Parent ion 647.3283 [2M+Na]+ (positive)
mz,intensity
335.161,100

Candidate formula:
C16H20N6O
Top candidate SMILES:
CC1(C)CN(C(=O)c2nc3n(n2)CCCN3)C1c1ccncc1
Instrument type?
Bruker timsTOF Pro 2
Energy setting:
40 eV
CCS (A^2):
262.7
